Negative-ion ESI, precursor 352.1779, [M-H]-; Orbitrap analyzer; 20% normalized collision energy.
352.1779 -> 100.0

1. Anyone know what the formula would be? C19H23N5O2
